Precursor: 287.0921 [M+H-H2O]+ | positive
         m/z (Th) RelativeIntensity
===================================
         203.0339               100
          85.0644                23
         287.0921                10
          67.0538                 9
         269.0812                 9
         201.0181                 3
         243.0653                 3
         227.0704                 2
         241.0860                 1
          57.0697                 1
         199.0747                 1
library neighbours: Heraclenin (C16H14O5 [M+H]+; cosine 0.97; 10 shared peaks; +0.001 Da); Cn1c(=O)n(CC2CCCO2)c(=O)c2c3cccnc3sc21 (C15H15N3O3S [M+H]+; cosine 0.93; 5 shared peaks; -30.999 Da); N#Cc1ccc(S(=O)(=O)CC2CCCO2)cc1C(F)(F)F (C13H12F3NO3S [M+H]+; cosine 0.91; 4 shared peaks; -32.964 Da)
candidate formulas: C14H16ClF3N2 (-0.1 ppm), C16H16O6 (+2.3 ppm), C10H12N10S (-4.4 ppm); 27 CHNOPSFCl formulas within 5 ppm
formula: C16H16O6
rdbe: 9
class: Coumarins and derivatives / Furanocoumarins
np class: Shikimates and Phenylpropanoids; Coumarins
groups: alcohol; benzene ring; furan
smiles: CC(C)(O)C(O)COc1c2occc2cc2ccc(=O)oc12
name: Heraclenol
main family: Rutaceae
instrument: Orbitrap ID-X
collision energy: NCE 15
